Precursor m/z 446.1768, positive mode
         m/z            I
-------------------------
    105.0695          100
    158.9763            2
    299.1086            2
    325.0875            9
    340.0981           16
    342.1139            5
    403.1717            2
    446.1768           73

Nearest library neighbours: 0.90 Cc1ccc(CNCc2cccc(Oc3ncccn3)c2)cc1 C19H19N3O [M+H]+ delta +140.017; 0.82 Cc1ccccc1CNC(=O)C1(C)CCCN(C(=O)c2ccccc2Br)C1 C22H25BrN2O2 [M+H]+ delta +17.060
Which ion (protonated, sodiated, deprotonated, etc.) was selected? [M+H]+
Formula: C24H29Cl2N3O
Give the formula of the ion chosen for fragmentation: C24H30Cl2N3O+
Major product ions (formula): 342.1139 C16H22Cl2N3O+; 340.0981 C16H20Cl2N3O+; 325.0875 C16H19Cl2N2O+; 105.0695 C8H9+
How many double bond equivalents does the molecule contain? 11
Structure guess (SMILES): Cc1ccc(CNC(=O)N2CCCC3(CCN(Cc4ccc(Cl)c(Cl)c4)C3)C2)cc1
Which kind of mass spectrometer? Orbitrap ID-X
Which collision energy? 20% (normalized)
